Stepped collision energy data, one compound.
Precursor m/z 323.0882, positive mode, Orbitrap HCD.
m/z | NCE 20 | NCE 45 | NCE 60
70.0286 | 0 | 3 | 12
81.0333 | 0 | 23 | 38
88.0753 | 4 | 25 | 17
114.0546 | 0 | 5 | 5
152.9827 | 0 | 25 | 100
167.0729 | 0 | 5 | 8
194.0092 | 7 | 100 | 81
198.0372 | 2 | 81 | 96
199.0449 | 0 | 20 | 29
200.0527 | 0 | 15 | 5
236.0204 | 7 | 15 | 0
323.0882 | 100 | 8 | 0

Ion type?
[M+H]+
Formula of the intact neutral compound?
C15H18N2O2S2
What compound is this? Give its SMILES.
Cc1nc(-c2cccs2)c(CCC(=O)N2CCOCC2)s1
